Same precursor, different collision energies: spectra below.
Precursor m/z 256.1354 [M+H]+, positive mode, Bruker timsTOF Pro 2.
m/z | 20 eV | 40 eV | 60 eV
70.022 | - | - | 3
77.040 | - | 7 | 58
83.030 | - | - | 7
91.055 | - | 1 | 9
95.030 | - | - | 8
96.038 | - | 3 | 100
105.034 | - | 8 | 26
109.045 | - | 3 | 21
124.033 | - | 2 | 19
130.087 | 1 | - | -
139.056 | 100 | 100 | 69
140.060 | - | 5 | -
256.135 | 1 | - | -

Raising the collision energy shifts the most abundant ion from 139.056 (C8H8FO+) to 96.038 (C6H5F+).
FRAGMENTS: 139.056 C8H8FO+; 124.033 C7H5FO+; 109.045 C7H6F+; 96.038 C6H5F+
FORMULA: C13H18FNO3
SMILES: COCC(=O)N(CC)Cc1ccc(OC)c(F)c1
NAME: N-ethyl-N-[(3-fluoro-4-methoxyphenyl)methyl]-2-methoxyacetamide
